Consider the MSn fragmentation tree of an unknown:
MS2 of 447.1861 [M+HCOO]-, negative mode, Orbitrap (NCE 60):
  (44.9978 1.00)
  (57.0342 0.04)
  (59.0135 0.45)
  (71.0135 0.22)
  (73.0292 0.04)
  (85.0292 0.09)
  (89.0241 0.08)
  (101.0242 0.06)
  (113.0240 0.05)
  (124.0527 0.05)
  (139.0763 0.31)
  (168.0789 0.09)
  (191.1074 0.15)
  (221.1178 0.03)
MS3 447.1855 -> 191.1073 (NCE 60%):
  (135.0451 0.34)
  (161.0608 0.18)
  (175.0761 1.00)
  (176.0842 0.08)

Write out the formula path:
C20H31O11- -(C8H16O9)-> C12H15O2-
FORMULA	C19H30O9
CLASS	Fatty acyl glycosides
SMILES	CC(C=CC1(O)C2(C)COC1(C)CC(=O)C2)OC1OC(CO)C(O)C(O)C1O
NAME	Spionoside B
